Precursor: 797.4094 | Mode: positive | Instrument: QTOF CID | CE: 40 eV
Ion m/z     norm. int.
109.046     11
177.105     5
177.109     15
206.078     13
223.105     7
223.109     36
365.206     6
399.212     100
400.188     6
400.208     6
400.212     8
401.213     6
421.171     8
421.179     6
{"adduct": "[2M+H]+", "neutral_mass": "398.2006", "formula": "C23H27FN2O3", "precursor_ion": "C46H55F2N4O6+", "smiles": "O=C(NC(c1ccccc1F)C1CCCC1)C1CCN(C(=O)c2ccco2)CC1"}
